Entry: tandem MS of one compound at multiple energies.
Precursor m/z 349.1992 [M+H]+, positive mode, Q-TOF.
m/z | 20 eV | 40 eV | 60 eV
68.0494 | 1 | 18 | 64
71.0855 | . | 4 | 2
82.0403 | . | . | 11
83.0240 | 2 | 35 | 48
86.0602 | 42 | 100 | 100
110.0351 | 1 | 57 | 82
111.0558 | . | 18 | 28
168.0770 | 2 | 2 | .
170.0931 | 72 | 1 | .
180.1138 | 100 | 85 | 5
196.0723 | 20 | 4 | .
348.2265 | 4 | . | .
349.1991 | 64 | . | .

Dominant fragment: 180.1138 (C9H14N3O+) at low energy, 86.0602 (C4H8NO+) at high energy.
Q: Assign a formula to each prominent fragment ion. 196.0723 C8H10N3O3+, 180.1138 C9H14N3O+, 170.0931 C7H12N3O2+, 111.0558 C5H7N2O+, 110.0351 C4H4N3O+, 86.0602 C4H8NO+, 83.0240 C3H3N2O+, 82.0403 C3H4N3+
Which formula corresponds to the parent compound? C16H24N6O3
Top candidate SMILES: Cc1noc(C2CC(O)CN2C(=O)Nc2ccn(CCC(C)C)n2)n1
